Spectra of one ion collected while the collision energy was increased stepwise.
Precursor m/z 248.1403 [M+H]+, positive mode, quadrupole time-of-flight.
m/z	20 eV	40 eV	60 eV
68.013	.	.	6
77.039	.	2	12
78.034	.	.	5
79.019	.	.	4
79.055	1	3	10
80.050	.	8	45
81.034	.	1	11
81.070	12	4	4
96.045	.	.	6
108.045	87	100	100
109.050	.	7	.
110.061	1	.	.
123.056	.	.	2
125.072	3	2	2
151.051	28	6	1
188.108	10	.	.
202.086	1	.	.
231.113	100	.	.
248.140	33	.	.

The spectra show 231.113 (C13H15N2O2+) as the strongest signal at low energy, with 108.045 (C6H6NO+) taking its place at high energy.
Question: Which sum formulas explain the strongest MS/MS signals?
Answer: 231.113 C13H15N2O2+, 151.051 C7H7N2O2+, 108.045 C6H6NO+, 81.070 C6H9+, 81.034 C5H5O+, 80.050 C5H6N+, 79.055 C6H7+, 77.039 C6H5+
Question: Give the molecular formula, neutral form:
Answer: C13H17N3O2
Question: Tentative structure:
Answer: NC1CC(C(=O)NCc2cncc(O)c2)C2CC12
